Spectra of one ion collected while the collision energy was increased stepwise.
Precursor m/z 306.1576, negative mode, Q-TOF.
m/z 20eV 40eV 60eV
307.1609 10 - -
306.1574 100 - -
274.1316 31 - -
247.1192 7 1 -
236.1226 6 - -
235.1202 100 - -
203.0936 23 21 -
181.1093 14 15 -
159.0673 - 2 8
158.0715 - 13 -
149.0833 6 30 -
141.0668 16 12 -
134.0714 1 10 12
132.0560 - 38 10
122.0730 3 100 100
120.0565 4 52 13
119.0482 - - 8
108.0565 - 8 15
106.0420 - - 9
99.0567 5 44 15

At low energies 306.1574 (C14H20N5O3-) dominates the spectrum; 122.0730 (C6H8N3-) does so at high energies.
Precursor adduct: [M-H]-
Q: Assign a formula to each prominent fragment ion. 274.1316 C13H16N5O2-, 235.1202 C11H15N4O2-, 203.0936 C10H11N4O-, 181.1093 C8H13N4O-, 149.0833 C7H9N4-, 141.0668 C6H9N2O2-, 134.0714 C7H8N3-, 132.0560 C7H6N3-
Which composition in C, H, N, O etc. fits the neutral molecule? C14H21N5O3
Molecular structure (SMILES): COC1CC(c2nc(C)n[nH]2)N(C(=O)C2CN(C(C)=O)C2)C1
